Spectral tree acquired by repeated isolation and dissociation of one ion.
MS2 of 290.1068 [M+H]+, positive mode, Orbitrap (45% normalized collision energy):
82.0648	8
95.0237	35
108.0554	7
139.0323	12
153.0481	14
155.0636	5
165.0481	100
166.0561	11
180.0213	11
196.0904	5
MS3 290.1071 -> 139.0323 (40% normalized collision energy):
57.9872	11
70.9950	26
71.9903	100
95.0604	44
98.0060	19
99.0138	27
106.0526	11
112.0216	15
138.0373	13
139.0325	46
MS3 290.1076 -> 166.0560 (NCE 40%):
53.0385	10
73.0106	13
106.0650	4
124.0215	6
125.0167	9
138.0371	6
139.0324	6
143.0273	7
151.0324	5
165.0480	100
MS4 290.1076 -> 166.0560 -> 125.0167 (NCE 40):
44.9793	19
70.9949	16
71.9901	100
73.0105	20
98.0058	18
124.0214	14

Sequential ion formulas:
C13H16N5OS+ -(C7H9N3O)-> C6H7N2S+
C13H16N5OS+ -(C5H6N3O)-> C8H10N2S+ -(C3H5)-> C5H5N2S+
{"formula": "C13H15N5OS", "smiles": "Cc1cn2c(CN(C)C(=O)c3cn[nH]c3)c(C)nc2s1"}
